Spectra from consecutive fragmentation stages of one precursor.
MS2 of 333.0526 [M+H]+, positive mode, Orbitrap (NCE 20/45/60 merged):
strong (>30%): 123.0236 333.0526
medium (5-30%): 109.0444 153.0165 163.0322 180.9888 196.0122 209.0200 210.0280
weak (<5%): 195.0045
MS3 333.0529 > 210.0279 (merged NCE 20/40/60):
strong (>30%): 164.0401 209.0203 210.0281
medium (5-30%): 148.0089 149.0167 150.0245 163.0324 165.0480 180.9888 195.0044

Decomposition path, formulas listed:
C16H14FN2OS2+ -(C7H4FO)-> C9H10N2S2+
formula	C16H13FN2OS2
smiles	CCc1cc2c(SCC(=O)c3ccc(F)cc3)ncnc2s1
